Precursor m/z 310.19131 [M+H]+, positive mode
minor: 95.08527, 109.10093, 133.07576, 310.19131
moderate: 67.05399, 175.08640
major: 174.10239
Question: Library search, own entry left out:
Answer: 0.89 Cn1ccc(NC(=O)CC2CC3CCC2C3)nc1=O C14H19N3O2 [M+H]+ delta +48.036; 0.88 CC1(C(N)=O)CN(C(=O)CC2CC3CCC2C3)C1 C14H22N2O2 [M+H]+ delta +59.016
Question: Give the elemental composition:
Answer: C19H23N3O
Question: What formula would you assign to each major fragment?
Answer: 174.10239 C10H12N3+; 109.10093 C8H13+; 67.05399 C5H7+
Question: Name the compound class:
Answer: Diazanaphthalenes / Benzodiazines
Question: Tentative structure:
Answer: n1c(C)c(C)nc2cc(NC(=O)CC3CC4CCC3C4)ccc12
Question: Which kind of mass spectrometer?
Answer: Orbitrap ID-X
Question: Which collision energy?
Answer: NCE 60
